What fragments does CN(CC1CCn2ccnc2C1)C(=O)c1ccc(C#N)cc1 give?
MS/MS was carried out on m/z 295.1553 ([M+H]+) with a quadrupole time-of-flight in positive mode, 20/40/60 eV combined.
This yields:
81.0448:63[C4H5N2+] 82.0522:22[C4H6N2+] 102.0346:277[C7H4N+] 106.0531:26[C6H6N2+] 107.0608:40[C6H7N2+] 119.0610:73[C7H7N2+] 120.0685:53[C7H8N2+] 121.0768:201[C7H9N2+] 130.0295:424[C8H4NO+] 133.0765:37[C8H9N2+] 135.0923:183[C8H11N2+] 234.1025:44[C15H12N3+] 249.1135:30[C15H13N4+] 264.1129:36[C16H14N3O+] 277.1441:99[C17H17N4+] 295.1556:999[C17H19N4O+]
